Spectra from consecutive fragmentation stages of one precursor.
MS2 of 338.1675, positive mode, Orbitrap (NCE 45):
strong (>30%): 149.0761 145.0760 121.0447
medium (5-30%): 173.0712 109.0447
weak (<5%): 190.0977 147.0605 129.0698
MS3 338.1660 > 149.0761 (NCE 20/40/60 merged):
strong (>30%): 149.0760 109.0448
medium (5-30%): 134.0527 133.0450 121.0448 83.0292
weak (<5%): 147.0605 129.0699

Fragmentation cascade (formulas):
C20H21FN3O+ -(C10H11N3O)-> C10H10F+
Which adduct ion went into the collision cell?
[M+H]+
Which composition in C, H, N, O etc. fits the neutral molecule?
C20H20FN3O
What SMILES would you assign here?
Cc1cccn2c(CC(=O)NCC3(c4ccc(F)cc4)CC3)cnc12
